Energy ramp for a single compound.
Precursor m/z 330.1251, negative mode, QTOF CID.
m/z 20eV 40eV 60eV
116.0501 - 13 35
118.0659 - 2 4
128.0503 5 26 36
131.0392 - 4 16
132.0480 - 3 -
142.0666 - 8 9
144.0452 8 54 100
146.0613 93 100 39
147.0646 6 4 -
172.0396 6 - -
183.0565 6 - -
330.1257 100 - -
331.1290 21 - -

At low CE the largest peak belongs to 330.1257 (C20H16N3O2-); by high CE, 144.0452 (C9H6NO-) is largest.
Question: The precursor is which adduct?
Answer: [M-H]-
Question: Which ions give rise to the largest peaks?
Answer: 146.0613 C9H8NO-, 144.0452 C9H6NO-, 131.0392 C8H5NO-, 128.0503 C9H6N-, 116.0501 C8H6N-
Question: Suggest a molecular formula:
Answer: C20H17N3O2
Question: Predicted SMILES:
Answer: C(=O)(NCc1ccnc2ccccc12)C1CC(=O)Nc2ccccc21
